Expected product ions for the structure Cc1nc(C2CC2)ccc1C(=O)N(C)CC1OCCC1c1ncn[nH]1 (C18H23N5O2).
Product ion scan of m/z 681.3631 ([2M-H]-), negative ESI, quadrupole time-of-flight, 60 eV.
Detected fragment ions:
340.1792	100
189.1036	60
120.0574	27
132.0819	24
150.0667	6
310.1692	3
181.1096	3
122.0748	2
Collision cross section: 258.3
